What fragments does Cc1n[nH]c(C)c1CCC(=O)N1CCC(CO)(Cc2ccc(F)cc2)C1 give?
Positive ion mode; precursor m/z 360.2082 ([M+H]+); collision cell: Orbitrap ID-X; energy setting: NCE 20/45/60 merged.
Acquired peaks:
- 109.0758	100
- 210.1289	62
- 360.2077	55
- 109.0450	34
- 192.1183	14
- 68.0493	9
- 82.0650	8
- 83.0728	4
- 147.0604	4
- 123.0604	3
- 151.0865	3
- 163.0918	2
